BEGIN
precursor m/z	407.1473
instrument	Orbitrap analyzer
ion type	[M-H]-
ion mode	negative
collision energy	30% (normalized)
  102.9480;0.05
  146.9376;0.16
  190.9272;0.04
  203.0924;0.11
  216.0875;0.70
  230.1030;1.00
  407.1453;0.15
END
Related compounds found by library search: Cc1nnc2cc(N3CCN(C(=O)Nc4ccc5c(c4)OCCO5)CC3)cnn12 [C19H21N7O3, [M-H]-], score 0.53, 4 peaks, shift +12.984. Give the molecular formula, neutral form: C20H20N6O4. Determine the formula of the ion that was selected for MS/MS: C20H19N6O4-. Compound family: Benzenoids > Benzene and substituted derivatives > Benzoic acids and derivatives. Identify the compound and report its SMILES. c1cc(NC(=O)Cn2cnc3nc(N4CCCC4)ncc3c2=O)ccc1C(=O)OC.
